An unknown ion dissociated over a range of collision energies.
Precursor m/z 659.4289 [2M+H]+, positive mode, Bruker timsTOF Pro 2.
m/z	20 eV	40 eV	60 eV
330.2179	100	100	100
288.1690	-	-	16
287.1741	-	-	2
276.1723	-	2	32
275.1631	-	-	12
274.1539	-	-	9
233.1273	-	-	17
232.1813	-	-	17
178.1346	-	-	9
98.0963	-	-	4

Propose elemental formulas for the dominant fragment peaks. 330.2179 C19H28N3O2+; 288.1690 C16H22N3O2+; 276.1723 C15H22N3O2+; 233.1273 C13H17N2O2+; 232.1813 C14H22N3+
Which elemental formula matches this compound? C19H27N3O2
Putative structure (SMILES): O=C(Nc1cccc(N2CCN(CC3CC3)CC2)c1)C1CCCO1
